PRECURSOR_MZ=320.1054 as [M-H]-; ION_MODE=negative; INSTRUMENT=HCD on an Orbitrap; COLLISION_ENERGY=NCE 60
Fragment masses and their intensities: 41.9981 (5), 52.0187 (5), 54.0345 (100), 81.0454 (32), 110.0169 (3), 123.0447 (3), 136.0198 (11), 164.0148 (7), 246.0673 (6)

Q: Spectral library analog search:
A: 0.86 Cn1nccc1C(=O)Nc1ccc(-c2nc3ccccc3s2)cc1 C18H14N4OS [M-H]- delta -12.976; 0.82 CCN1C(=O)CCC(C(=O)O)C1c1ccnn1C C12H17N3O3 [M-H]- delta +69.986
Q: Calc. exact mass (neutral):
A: 321.1125
Q: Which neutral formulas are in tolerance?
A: C15H16FN3O4 (+0.6 ppm), C16H20NO4P (-1.0 ppm), C12H21Cl2N5O (+1.1 ppm), C11H15N9OS (+2.0 ppm), C9H22Cl2FN5O2 (-2.4 ppm); 27 CHNOPSFCl formulas within 5 ppm
Q: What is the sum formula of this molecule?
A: C15H16FN3O4
Q: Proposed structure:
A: c1(C(=O)O)cnn(C)c1C(=O)NC(C)c1ccc(OC)c(F)c1
